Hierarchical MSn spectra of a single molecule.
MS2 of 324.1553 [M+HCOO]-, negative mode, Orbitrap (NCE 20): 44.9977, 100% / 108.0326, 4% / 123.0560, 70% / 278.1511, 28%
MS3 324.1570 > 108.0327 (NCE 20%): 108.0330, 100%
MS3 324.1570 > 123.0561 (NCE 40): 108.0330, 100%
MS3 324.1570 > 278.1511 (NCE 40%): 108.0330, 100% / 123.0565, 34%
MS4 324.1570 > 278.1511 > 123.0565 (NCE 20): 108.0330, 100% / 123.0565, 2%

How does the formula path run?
C15H22N3O5- -(C10H18NO4)-> C5H4N2O-
C15H22N3O5- -(C9H15NO4)-> C6H7N2O-
C15H22N3O5- -(CH2O2)-> C14H20N3O3- -(C8H13NO2)-> C6H7N2O-
Formula	C14H21N3O3
Smiles	CCC1(NC(=O)Nc2cccnc2OC)CCOCC1
Name	3-(4-ethyloxan-4-yl)-1-(2-methoxypyridin-3-yl)urea
